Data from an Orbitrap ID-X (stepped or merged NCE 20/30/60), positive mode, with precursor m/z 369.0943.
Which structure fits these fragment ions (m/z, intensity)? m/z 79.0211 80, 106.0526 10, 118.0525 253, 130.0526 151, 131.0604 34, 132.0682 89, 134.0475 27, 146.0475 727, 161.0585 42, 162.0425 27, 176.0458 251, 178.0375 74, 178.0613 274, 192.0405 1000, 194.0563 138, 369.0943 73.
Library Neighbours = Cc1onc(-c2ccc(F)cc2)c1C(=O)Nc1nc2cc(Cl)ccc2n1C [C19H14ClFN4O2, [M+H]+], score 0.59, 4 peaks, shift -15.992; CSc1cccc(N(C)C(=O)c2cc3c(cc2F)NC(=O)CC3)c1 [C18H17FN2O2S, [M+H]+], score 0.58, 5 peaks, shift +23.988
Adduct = [M+H]+
Candidate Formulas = C16H12N6O5 (+0.3 ppm), C19H19F3S2 (-2.7 ppm), C10H22FO11P (-3.7 ppm); 75 CHNOPSFCl formulas within 5 ppm
Formula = C16H12N6O5
Precursor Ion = C16H13N6O5+
Fragments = 192.0405 C8H6N3O3+, 178.0613 C8H8N3O2+, 146.0475 C8H6N2O+
Smiles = [N+](=O)([O-])c1ccc2nc(COCc3nc4ccc([N+](=O)[O-])cc4[nH]3)[nH]c2c1
